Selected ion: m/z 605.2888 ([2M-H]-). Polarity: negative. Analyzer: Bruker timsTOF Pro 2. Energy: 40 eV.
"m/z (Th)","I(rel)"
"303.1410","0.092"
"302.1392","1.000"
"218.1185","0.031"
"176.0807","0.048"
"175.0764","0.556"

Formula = C17H21NO4
Fragments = 302.1392 C17H20NO4-, 218.1185 C13H16NO2-
Smiles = Cc1ccccc1C1CC1C(=O)N1CCOC(CC(=O)O)C1
